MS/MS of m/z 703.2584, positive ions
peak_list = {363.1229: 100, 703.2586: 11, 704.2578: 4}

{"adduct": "[2M+Na]+", "formula": "C18H17FN4O2", "precursor_ion": "C36H34F2N8NaO4+", "smiles": "Cc1[nH]c2ccnn2c(=O)c1CC(=O)N1CCCc2ccc(F)cc21", "instrument": "Bruker timsTOF Pro 2", "collision_energy": "stepped 20/40/60 eV", "ccs": "243.0"}
